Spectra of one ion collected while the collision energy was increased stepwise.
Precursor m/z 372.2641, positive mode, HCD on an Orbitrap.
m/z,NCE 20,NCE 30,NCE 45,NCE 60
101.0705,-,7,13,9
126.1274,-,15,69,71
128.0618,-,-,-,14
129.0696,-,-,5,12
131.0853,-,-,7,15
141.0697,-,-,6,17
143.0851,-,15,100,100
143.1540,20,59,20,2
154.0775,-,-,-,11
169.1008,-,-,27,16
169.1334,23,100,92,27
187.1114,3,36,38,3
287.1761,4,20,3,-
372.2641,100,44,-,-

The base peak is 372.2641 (C22H34N3O2+) when the collision energy is low and 143.0851 (C11H11+) when it is high.
adduct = [M+H]+
fragments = 287.1761 C17H23N2O2+; 187.1114 C13H15O+; 169.1334 C9H17N2O+; 169.1008 C13H13+; 154.0775 C12H10+; 143.1540 C8H19N2+; 143.0851 C11H11+; 141.0697 C11H9+
formula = C22H33N3O2
smiles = CC(CN1CCCCC1)NC(=O)NC1c2ccccc2CC12CCOCC2
name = 3-{1,3-dihydrospiro[indene-2,4'-oxan]-3-yl}-1-[1-(piperidin-1-yl)propan-2-yl]urea
